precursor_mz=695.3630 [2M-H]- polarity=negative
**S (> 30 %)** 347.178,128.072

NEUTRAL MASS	348.1849
FORMULA	C19H25FN2O3
PRECURSOR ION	C38H49F2N4O6-
GROUPS	carboxylic acid, urea, benzene ring, piperidine, aryl fluoride
SMILES	c1c(F)cccc1C(NC(=O)N1CCC(C(=O)O)CC1)C1CCCC1
NAME	1-{[cyclopentyl(3-fluorophenyl)methyl]carbamoyl}piperidine-4-carboxylic acid
INSTRUMENT	Bruker timsTOF Pro 2
COLLISION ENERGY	20/40/60 eV combined
CCS	264.8
